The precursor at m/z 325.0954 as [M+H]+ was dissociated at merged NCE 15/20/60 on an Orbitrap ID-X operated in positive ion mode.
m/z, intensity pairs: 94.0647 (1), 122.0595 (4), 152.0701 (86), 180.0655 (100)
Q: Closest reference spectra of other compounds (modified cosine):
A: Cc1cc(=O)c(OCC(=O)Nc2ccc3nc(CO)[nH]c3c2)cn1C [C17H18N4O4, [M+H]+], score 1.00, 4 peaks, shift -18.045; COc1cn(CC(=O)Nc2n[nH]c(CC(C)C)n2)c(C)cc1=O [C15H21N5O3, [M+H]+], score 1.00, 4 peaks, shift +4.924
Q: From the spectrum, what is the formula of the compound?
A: C13H16N4O4S
Q: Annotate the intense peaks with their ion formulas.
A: 180.0655 C9H10NO3+, 152.0701 C8H10NO2+, 122.0595 C7H8NO+
Q: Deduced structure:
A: COCc1nnc(NC(=O)Cn2cc(OC)c(=O)cc2C)s1
